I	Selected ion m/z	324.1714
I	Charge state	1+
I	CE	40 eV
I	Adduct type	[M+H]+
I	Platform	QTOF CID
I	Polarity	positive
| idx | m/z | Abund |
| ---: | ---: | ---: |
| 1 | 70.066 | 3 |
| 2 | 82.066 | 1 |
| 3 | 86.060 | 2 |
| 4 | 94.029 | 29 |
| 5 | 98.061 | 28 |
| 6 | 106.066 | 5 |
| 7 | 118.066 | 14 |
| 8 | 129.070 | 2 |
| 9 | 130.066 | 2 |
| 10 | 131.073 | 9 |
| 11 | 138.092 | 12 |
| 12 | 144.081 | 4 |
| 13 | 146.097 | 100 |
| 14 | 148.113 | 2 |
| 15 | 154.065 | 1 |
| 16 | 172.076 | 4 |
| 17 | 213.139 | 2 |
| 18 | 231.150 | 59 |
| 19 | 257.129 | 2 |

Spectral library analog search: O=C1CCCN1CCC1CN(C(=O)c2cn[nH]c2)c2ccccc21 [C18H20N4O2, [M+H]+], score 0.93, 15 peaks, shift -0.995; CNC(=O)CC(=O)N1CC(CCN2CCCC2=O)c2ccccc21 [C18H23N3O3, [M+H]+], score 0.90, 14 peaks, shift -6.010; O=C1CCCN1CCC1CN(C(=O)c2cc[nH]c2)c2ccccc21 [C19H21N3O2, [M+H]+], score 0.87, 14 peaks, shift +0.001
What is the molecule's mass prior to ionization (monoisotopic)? 323.1634
Best-fit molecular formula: C19H21N3O2
Major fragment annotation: 231.150 C14H19N2O+, 146.097 C10H12N+, 138.092 C8H12NO+, 131.073 C9H9N+, 118.066 C8H8N+, 106.066 C7H8N+, 98.061 C5H8NO+, 94.029 C5H4NO+
What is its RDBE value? 11
SMILES: C1C(CCN2CCCC2=O)c2ccccc2N1C(=O)c1ccc[nH]1
